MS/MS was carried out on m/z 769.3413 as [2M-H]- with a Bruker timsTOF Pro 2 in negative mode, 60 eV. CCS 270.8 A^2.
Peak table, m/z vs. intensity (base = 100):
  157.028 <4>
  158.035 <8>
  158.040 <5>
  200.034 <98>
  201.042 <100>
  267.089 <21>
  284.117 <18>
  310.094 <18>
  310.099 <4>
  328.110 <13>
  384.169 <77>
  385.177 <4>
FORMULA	C19H23N5O4
FRAGMENTS	284.117 C14H14N5O2-; 267.089 C14H11N4O2-; 201.042 C9H5N4O2-
GROUPS	carbamate; benzene ring; imidazole
SMILES	CC(C)(C)OC(=O)NC1(c2noc(-c3cccc4[nH]c(=O)[nH]c34)n2)CCCC1
